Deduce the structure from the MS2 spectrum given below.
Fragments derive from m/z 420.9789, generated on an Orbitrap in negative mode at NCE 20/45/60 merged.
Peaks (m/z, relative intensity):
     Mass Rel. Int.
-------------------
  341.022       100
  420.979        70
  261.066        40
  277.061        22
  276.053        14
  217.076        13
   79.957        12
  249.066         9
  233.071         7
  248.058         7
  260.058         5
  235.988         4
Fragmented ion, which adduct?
[M-H]-
Anyone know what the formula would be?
C16H10N2O8S2
What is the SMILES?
O=C1C(c2[nH]c3ccc(S(=O)(=O)O)cc3c2O)=Nc2ccc(S(=O)(=O)O)cc21
Known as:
Indigotindisulfonic acid
